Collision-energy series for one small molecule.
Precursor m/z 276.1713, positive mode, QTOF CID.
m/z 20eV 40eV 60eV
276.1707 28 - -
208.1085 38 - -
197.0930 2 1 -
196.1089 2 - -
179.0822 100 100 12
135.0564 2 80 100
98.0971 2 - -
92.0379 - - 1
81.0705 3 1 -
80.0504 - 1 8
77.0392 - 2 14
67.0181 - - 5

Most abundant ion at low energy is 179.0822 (C9H11N2O2+); at high energy it is 135.0564 (C7H7N2O+).
adduct	[M+H]+
fragments	208.1085 C10H14N3O2+; 179.0822 C9H11N2O2+; 135.0564 C7H7N2O+; 77.0392 C6H5+
formula	C15H21N3O2
smiles	CC1=CCCN(C(=O)c2n[nH]c3c2CC(C)OC3C)C1
